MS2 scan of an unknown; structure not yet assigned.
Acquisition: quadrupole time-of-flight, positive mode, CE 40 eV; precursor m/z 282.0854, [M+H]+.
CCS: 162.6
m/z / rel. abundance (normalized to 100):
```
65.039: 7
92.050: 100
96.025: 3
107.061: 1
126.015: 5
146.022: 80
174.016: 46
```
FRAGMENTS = 174.016 C7H3F3NO+; 146.022 C6H3F3N+; 92.050 C6H6N+
FORMULA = C13H10F3N3O
GROUPS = amide, pyridine, trifluoromethyl
SMILES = O=C(NCc1ccccn1)c1ccc(C(F)(F)F)nc1
